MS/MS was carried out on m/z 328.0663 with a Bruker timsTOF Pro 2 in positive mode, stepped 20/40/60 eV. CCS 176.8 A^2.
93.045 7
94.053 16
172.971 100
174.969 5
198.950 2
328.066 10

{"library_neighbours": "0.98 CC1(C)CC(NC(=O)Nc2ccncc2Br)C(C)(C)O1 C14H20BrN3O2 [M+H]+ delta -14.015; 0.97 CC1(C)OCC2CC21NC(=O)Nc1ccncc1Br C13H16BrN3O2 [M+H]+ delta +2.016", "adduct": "[M+H]+", "formula": "C13H18BrN3O2", "rdbe": "6", "smiles": "CC1(C)CC(NC(=O)Nc2ccncc2Br)CCO1"}
